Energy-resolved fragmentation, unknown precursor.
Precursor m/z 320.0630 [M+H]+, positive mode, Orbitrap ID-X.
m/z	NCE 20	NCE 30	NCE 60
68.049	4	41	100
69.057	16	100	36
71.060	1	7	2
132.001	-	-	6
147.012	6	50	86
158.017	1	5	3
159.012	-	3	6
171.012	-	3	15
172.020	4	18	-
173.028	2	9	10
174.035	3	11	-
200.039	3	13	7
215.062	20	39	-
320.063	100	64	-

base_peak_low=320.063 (C12H16ClFN3O2S+); base_peak_high=68.049 (C4H6N+)
FORMULA	C12H15ClFN3O2S
SMILES	O=S(=O)(C1CC1)N1CCN(c2ncc(Cl)cc2F)CC1
